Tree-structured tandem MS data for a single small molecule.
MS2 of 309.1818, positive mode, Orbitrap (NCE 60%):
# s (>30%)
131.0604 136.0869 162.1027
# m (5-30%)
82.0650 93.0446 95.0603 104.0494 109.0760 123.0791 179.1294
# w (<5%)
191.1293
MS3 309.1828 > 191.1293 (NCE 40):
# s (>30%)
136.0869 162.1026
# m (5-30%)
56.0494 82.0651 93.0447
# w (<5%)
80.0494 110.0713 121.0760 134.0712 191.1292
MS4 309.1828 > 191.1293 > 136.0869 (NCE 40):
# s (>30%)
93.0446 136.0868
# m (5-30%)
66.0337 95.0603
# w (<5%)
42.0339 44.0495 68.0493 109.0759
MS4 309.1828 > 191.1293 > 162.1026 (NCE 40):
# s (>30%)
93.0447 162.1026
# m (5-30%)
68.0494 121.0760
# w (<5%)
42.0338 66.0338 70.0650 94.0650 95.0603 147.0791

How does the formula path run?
C17H21N6+ -(C7H6N2)-> C10H15N4+ -(C3H5N)-> C7H10N3+
C17H21N6+ -(C7H6N2)-> C10H15N4+ -(CH3N)-> C9H12N3+
In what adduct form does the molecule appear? [M+H]+
What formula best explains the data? C17H20N6
Structure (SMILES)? Cc1nccc(N2CCN(Cc3nc4ccccc4[nH]3)CC2)n1
